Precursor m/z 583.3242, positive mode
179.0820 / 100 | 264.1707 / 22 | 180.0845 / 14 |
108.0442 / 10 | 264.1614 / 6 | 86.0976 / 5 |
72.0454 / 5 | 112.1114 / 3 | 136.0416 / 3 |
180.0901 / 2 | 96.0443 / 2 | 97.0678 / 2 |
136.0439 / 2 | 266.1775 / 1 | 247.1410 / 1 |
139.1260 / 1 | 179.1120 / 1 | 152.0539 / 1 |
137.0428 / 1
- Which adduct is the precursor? [2M+H]+
- What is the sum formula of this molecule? C15H21N3O3
- SMILES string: CC(C)CC1C(=O)NCCN1C(=O)c1cc(C2CC2)no1
- Which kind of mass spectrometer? Bruker timsTOF Pro 2
- Collision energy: 60 eV
- Collision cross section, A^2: 228.4
